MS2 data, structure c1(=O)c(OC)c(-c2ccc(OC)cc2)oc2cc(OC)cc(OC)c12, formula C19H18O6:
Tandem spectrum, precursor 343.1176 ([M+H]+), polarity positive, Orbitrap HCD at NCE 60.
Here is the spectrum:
M/Z,Abundance
183.0803,0.09
195.0803,0.09
201.0543,0.11
211.0752,0.30
223.0753,0.22
224.0831,0.10
225.0910,0.20
239.0701,0.33
251.0702,0.13
253.0857,0.23
254.0935,0.27
267.0650,0.24
281.0810,0.09
282.0888,1.00
283.0603,0.07
285.0758,0.13
297.0757,0.16
299.0913,0.18
309.0758,0.21
327.0862,0.33
